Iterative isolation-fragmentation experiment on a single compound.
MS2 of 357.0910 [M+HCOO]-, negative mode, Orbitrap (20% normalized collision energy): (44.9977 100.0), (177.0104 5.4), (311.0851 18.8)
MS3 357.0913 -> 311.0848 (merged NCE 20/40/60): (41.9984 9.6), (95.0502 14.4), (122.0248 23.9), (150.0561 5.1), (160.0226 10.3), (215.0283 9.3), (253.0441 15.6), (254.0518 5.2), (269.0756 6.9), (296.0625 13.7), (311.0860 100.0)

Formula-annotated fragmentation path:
C18H17N2O4S- -(CH2O2)-> C17H15N2O2S-
- Empirical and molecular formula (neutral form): C17H16N2O2S
- Propose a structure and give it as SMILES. c1c(C)oc(C)c1C(=O)NCc1ccnc(-c2ccsc2)c1
